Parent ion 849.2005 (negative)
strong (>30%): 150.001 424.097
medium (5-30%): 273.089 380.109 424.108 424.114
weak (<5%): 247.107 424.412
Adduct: [2M-H]-
Formula: C21H19N3O5S
Smiles: O=C(Nc1ccc(C(=O)N2CCC(C(=O)O)CC2)cc1)c1ncoc1-c1cccs1
Instrument: Bruker timsTOF Pro 2
Collision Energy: 60 eV
Ccs: 287.4
